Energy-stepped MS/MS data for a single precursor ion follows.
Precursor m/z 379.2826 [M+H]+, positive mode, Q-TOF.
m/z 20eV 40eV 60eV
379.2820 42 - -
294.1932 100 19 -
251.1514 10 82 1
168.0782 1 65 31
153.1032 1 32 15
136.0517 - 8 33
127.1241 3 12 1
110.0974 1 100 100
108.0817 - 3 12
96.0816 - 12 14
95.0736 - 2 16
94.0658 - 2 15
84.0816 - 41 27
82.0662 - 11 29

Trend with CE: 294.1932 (C14H24N5O2+) dominant early, 110.0974 (C7H12N+) dominant late.
Fragments	294.1932 C14H24N5O2+; 251.1514 C12H19N4O2+; 168.0782 C7H10N3O2+; 153.1032 C8H13N2O+; 136.0517 C6H6N3O+; 127.1241 C7H15N2+; 110.0974 C7H12N+; 108.0817 C7H10N+
Formula	C19H34N6O2
Name	3-[1-(2-methoxyethyl)-1H-pyrazol-4-yl]-1-({1'-methyl-[1,4'-bipiperidin]-4'-yl}methyl)urea
Smiles	c1c(NC(=O)NCC2(N3CCCCC3)CCN(C)CC2)cnn1CCOC
